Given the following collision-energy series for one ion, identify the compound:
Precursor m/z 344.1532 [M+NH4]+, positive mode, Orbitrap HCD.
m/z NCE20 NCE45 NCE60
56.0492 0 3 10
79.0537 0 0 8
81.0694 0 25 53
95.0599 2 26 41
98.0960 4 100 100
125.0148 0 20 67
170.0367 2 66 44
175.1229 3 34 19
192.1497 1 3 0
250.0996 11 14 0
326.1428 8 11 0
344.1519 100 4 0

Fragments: 175.1229 C11H15N2+; 98.0960 C6H12N+; 81.0694 C6H9+
Formula: C17H18N4OS
Smiles: N#Cc1cccnc1N1CCC(CNC(=O)c2cccs2)CC1
